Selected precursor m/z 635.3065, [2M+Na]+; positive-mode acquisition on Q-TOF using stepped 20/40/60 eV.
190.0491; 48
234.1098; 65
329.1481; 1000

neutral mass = 306.1580
formula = C16H22N2O4
precursor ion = C32H44N4NaO8+
fragments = 329.1481 C16H22N2NaO4+; 234.1098 C11H17NNaO3+
name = 3-{1-[3-(2-oxo-1,2-dihydropyridin-1-yl)propanoyl]piperidin-2-yl}propanoic acid
smiles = O=C(O)CCC1CCCCN1C(=O)CCn1ccccc1=O
